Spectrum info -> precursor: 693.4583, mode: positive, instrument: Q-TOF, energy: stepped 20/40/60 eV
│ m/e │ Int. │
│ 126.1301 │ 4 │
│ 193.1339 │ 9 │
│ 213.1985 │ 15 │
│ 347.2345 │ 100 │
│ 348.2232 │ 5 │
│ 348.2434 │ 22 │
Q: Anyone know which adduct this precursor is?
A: [2M+H]+
Q: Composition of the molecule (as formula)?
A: C20H30N2O3
Q: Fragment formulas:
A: 347.2345 C20H31N2O3+; 193.1339 C11H17N2O+
Q: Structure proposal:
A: O=C(Cc1cccc(O)c1)N1CCC(CCCN2CCOCC2)CC1
